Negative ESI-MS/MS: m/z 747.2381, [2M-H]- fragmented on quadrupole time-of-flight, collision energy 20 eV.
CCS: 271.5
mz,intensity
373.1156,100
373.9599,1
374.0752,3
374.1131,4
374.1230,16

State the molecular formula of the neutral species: C18H19FN4O2S.
